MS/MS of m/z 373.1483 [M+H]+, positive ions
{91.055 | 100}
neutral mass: 372.1398
formula: C19H18F2N4O2
smiles: FC(F)c1ccc(-c2noc(C3CN(Cc4ccccc4)CCO3)n2)cn1
instrument: Bruker timsTOF Pro 2
collision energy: 40 eV
ccs: 198.1
